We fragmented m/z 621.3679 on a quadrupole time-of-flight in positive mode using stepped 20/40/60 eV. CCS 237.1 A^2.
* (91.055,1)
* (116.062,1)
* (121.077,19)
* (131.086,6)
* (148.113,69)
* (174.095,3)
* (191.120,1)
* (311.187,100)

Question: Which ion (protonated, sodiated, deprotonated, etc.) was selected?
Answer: [2M+H]+
Question: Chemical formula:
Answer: C18H22N4O
Question: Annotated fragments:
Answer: 311.187 C18H23N4O+; 148.113 C10H14N+; 131.086 C10H11+; 121.077 C7H9N2+
Question: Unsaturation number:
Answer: 10
Question: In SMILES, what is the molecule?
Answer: CC1c2ccccc2CCN1C(=O)NC1CCc2cn[nH]c2C1
